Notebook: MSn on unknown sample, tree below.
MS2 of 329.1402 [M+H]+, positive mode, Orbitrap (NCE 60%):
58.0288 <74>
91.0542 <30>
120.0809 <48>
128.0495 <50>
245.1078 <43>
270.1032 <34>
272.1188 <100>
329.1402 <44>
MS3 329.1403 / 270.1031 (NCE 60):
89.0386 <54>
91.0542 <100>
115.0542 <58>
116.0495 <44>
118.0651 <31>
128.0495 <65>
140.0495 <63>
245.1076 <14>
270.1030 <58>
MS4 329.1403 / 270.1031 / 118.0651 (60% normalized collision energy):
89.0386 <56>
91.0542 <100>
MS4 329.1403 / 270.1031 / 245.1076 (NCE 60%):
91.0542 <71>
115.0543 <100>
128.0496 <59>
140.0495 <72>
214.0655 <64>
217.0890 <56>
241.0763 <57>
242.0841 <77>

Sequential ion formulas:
C20H17N4O+, minus C2H5NO gives C18H12N3+, minus C10H4N2 gives C8H8N+
Which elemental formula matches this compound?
C20H16N4O
SMILES:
CNC(=O)c1ccc(-c2cnc3cnc(-c4ccccc4)cn23)cc1
Can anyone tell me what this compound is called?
AZ32
